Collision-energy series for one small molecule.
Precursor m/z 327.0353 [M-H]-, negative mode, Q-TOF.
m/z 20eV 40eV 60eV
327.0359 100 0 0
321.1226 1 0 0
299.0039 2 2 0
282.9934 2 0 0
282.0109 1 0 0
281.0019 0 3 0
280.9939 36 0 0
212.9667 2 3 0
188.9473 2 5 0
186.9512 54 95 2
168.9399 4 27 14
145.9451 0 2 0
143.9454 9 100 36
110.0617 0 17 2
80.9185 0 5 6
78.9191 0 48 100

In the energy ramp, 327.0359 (C13H16BrN2O3-) starts as the base peak and 78.9191 (Br-) ends as it.
Determine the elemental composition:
C13H17BrN2O3
Deduced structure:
CCOC(=O)C1CCCN(C(=O)c2cc(Br)c[nH]2)C1
